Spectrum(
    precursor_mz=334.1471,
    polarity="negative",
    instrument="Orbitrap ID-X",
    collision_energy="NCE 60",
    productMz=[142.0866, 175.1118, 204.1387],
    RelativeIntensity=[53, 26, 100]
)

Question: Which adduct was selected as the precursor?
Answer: [M+HCOO]-
Question: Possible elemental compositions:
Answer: C14H21F2NO3 (-0.2 ppm), C12H23F4NS (+0.6 ppm), C9H19N7O4 (-3.3 ppm), C17H20FNO2 (+3.8 ppm), C17H23NOS (-3.9 ppm); 10 CHNOPSFCl formulas within 5 ppm
Question: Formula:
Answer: C14H21F2NO3
Question: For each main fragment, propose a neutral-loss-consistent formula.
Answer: 204.1387 C13H18NO-
Question: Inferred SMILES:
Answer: O=C(O)CC1CCN(C(=O)C2CCC(F)(F)CC2)CC1
